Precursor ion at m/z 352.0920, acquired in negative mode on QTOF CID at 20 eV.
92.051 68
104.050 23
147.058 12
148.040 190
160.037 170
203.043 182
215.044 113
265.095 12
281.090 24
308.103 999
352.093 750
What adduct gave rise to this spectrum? [M-H]-
Candidate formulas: C16H14F3N3O3 (+1.6 ppm), C12H16N7O4P (-2.4 ppm), C11H20F4NO5P (-6.4 ppm); 98 CHNOPSFCl formulas within 10 ppm
Molecular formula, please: C16H14F3N3O3
Formula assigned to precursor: C16H13F3N3O3-
Give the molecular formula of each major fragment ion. 308.103 C15H13F3N3O-; 203.043 C8H6F3N2O-; 148.040 C8H6NO2-
Identify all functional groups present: carboxylic acid; amide; pyridine; trifluoromethyl
Top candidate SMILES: Cc1nc(C(F)(F)F)ccc1C(=O)NC(Cc1ccncc1)C(=O)O
